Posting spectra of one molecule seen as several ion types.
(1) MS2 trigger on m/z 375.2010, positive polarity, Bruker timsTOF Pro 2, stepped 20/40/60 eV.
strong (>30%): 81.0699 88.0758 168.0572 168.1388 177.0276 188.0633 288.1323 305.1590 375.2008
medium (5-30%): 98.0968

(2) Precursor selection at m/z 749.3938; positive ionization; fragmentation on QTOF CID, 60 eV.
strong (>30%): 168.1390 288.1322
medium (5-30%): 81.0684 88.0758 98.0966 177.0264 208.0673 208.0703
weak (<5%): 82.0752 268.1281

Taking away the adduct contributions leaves 374.1937 from 375.2010 as [M+H]+; 374.1933 from 749.3938 as [2M+H]+.
FORMULA	C17H25F3N4O2
FRAGMENTS	from the [2M+H]+ precursor, 288.1322 C13H17F3N3O+; 208.0673 C10H8F2N3+; 168.1390 C10H18NO+; 98.0966 C6H12N+; 88.0758 C4H10NO+
NAME	N-(4-butanamidocyclohexyl)-N,1-dimethyl-5-(trifluoromethyl)-1H-pyrazole-4-carboxamide
SMILES	CCCC(=O)NC1CCC(N(C)C(=O)c2cnn(C)c2C(F)(F)F)CC1
